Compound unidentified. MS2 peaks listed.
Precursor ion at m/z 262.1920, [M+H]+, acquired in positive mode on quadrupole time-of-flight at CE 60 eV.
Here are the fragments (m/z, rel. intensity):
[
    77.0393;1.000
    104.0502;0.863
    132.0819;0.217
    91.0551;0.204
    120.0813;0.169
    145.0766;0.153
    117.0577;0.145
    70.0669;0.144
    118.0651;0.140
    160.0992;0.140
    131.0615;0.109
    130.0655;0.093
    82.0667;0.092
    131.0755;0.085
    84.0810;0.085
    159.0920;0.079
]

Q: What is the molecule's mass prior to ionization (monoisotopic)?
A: 261.1841
Q: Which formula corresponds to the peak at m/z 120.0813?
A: C8H10N+
Q: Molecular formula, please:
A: C15H23N3O
Q: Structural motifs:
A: alcohol, secondary amine, tertiary amine, aniline nitrogen, benzene ring, piperazine, pyrrolidine
Q: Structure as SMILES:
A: OC1(CN2CCN(c3ccccc3)CC2)CCNC1
